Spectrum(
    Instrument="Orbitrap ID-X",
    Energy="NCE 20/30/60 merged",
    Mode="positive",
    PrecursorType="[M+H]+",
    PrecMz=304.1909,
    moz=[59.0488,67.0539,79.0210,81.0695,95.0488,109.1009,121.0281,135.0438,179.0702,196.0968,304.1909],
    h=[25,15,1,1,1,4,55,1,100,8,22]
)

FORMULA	C18H25NO3
SMILES	COCCOc1ccc(C(=O)NCCC2=CCCCC2)cc1
